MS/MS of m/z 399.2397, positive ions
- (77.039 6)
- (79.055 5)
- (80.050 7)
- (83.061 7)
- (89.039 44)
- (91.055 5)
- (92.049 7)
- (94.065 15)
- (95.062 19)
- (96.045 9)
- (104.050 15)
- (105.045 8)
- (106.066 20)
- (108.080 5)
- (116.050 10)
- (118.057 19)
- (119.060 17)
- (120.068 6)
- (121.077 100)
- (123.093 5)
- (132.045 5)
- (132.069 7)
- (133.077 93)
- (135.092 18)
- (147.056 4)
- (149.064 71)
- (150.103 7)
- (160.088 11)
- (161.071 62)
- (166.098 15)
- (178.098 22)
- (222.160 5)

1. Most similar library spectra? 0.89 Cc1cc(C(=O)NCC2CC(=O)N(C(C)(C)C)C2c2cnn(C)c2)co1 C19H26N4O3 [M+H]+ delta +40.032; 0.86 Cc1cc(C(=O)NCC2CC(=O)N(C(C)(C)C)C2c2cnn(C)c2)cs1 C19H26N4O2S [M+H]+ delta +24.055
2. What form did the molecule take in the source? [M+H]+
3. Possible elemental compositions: C13H32FN8O3P (+1.3 ppm), C22H30N4O3 (+1.6 ppm), C16H31N8O2P (+4.2 ppm), C17H30F4N4O2 (+4.9 ppm), C15H35N4O6P (+7.5 ppm); 60 CHNOPSFCl formulas within 10 ppm
4. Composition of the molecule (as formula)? C22H30N4O3
5. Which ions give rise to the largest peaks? 178.098 C9H12N3O+, 161.071 C9H9N2O+, 135.092 C8H11N2+, 133.077 C8H9N2+, 121.077 C7H9N2+, 106.066 C7H8N+, 95.062 C5H7N2+, 89.039 C7H5+
6. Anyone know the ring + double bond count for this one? 10
7. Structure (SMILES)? c1(C2C(CNC(=O)c3ccc(COC)cc3)CC(=O)N2C(C)(C)C)cnn(C)c1
8. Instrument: Bruker timsTOF Pro 2
9. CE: 60 eV
10. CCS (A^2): 202.7
